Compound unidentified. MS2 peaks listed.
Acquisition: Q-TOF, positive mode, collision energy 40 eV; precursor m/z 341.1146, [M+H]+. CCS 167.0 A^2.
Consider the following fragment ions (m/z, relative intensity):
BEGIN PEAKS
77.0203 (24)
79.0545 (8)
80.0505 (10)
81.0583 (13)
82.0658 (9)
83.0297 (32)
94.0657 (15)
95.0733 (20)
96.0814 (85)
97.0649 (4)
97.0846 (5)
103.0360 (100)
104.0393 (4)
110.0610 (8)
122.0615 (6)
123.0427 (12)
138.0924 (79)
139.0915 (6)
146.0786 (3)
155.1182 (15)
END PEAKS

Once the [M+H]+ adduct is accounted for, M = 341.1146 - 1.0073 = 340.1073 Da.
formula_candidates=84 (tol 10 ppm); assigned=C13H19F3N2O3S; error=+1.4 ppm; rdbe=4
Fragment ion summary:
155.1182 C8H15N2O+, loss of C5H5F3O2S
103.0360 C5H5F2+, loss of C8H15FN2O3S
96.0814 C6H10N+, loss of C7H10F3NO3S
95.0733 C6H9N+, loss of C7H11F3NO3S
94.0657 C6H8N+, loss of C7H12F3NO3S
81.0583 C5H7N+, loss of C8H13F3NO3S
77.0203 C3H3F2+, loss of C10H17FN2O3S
Assign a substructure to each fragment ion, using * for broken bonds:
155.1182 *NC(C)Cc1c(C)noc1C
Everything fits N-[1-(3,5-dimethyl-1,2-oxazol-4-yl)propan-2-yl]-1-[1-(trifluoromethyl)cyclopropyl]methanesulfonamide, C13H19F3N2O3S, SMILES Cc1noc(C)c1CC(C)NS(=O)(=O)CC1(C(F)(F)F)CC1.
